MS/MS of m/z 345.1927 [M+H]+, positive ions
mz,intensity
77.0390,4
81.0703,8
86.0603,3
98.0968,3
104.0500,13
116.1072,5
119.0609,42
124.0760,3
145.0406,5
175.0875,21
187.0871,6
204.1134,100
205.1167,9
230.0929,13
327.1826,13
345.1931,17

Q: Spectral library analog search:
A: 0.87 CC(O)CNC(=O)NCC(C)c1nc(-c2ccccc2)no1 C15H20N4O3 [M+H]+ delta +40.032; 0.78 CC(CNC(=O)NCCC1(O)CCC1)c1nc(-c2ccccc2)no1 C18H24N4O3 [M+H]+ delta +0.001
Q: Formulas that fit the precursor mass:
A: C18H24N4O3 (+1.7 ppm), C14H29FO8 (+2.3 ppm), C10H28N6O5S (+3.6 ppm), C14H28F3N2O2P (+4.0 ppm), C9H29N8O2PS (-5.1 ppm); 43 CHNOPSFCl formulas within 10 ppm
Q: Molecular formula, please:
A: C18H24N4O3
Q: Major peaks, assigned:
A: 327.1826 C18H23N4O2+; 230.0929 C12H12N3O2+; 204.1134 C11H14N3O+; 187.0871 C11H11N2O+; 175.0875 C10H11N2O+; 119.0609 C7H7N2+; 104.0500 C7H6N+; 81.0703 C6H9+
Q: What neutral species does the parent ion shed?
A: H2O (water) to 327.1826
Q: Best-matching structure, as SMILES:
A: CC(CNC(=O)NCC1CCC(O)C1)c1nc(-c2ccccc2)no1
Q: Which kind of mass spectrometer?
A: Bruker timsTOF Pro 2
Q: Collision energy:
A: 20/40/60 eV combined
Q: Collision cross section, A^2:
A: 186.2
